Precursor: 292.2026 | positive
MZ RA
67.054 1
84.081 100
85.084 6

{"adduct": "[M+H]+", "neutral_mass": "291.1947", "candidate_formulas": "C16H25N3O2 (+2.2 ppm), C14H30NO3P (-3.5 ppm), C11H26ClN7 (+5.2 ppm), C9H22FN9O (+7.5 ppm); 8 CHNOPSFCl formulas within 10 ppm", "formula": "C16H25N3O2", "fragments": "84.081 C5H10N+", "diagnostic_ions": "84.081 = tetrahydropyridinium (piperidine type)", "smiles": "CCC(=O)N1CCCCC1c1nc(C2CCCCC2)no1", "name": "1-[2-(3-cyclohexyl-1,2,4-oxadiazol-5-yl)piperidin-1-yl]propan-1-one", "instrument": "Bruker timsTOF Pro 2", "collision_energy": "60 eV", "ccs": "171.4"}
